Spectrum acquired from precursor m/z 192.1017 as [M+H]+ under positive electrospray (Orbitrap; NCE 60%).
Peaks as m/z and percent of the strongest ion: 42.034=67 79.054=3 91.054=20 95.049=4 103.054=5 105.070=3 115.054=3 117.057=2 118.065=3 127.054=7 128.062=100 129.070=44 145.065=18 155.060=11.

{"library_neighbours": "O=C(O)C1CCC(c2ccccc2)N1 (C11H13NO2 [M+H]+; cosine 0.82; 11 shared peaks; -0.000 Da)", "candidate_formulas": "C11H13NO2 (-1.1 ppm), C6H14ClN5 (+3.4 ppm)", "formula": "C11H13NO2", "fragments": "145.065 C10H9O+; 129.070 C10H9+; 128.062 C10H8+; 127.054 C10H7+; 105.070 C8H9+; 103.054 C8H7+; 91.054 C7H7+; 42.034 C2H4N+", "diagnostic_ions": "91.054 = benzyl/tropylium", "smiles": "NC1(C(=O)O)CC(c2ccccc2)C1"}
